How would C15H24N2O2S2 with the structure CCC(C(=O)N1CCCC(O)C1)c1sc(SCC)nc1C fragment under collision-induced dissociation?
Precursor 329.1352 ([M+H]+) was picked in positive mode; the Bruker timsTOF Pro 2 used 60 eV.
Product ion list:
77.040 100
79.055 158
80.050 127
81.058 171
84.082 52
85.011 72
96.081 233
113.043 179
138.038 60
139.046 180
143.994 404
157.002 211
158.010 984
171.989 70
172.026 999
186.041 280
CCS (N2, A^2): 178.4
